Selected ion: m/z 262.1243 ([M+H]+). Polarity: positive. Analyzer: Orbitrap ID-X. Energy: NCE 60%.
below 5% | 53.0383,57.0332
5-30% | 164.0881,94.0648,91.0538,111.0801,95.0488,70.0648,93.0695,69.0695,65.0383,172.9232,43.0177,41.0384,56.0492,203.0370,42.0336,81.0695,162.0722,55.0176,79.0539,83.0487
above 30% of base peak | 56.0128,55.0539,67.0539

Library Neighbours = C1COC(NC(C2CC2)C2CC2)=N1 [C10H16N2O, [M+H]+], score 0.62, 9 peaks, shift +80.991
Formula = C12H17F2NO3
Precursor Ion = C12H18F2NO3+
Fragments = 164.0881 C7H12F2NO+, 94.0648 C6H8N+, 67.0539 C5H7+, 56.0128 C2H2NO+, 55.0539 C4H7+
Groups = amide
Smiles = C1C2COC(C)(C)C12C(=O)N1CC(OC(F)F)C1
